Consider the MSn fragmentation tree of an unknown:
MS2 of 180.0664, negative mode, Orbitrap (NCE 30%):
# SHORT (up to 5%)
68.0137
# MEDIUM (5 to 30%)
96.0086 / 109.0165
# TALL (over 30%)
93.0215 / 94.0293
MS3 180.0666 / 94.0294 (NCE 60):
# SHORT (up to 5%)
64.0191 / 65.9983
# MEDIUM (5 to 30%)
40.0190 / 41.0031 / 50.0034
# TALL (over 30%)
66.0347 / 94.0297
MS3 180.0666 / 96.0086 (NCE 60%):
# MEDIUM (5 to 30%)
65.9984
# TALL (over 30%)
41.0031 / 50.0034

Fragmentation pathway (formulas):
C9H10NO3-, minus C4H6O2 gives C5H4NO-
{"adduct": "[M-H]-", "formula": "C9H11NO3", "smiles": "n1cc(OC(C)C)cc(C(=O)O)c1", "name": "5-Isopropoxynicotinic acid"}
